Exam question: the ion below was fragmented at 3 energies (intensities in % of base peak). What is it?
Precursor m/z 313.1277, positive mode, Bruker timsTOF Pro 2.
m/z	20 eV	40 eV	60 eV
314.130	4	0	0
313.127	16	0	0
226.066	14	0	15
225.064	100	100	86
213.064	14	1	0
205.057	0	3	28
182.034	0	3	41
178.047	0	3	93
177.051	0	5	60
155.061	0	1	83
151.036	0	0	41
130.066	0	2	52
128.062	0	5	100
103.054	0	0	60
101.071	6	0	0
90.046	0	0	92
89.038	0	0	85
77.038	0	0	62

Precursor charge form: [M+H]+. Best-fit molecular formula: C14H15F3N4O. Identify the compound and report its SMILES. CCNC(=O)NCc1ccc(-n2ccc(C(F)(F)F)n2)cc1.
